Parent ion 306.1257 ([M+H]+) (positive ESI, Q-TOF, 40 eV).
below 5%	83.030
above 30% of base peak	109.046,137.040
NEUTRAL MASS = 305.1176
CANDIDATE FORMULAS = C15H16FN3O3 (+2.8 ppm), C12H21Cl2N5 (+3.4 ppm), C11H20F4NO2P (+5.4 ppm), C10H14F3N7O (-9.1 ppm); 42 CHNOPSFCl formulas within 10 ppm
FORMULA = C15H16FN3O3
RDBE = 9
SMILES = C(=O)(c1cccc(F)c1C)N1CCC(c2n[nH]c(=O)o2)CC1
